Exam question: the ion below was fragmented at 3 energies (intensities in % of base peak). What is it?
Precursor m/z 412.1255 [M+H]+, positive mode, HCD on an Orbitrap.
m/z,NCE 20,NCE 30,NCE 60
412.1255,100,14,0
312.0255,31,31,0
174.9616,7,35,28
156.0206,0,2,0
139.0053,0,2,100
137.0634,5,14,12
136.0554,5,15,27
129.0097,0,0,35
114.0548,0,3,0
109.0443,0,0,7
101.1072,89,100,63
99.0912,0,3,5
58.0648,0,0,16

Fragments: 312.0255 C14H12ClFNO2S+, 174.9616 C6H4ClO2S+, 136.0554 C8H7FN+, 101.1072 C5H13N2+, 58.0648 C3H8N+
Formula: C19H23ClFN3O2S
Smiles: CN1CCN(C(CNS(=O)(=O)c2ccc(Cl)cc2)c2ccc(F)cc2)CC1
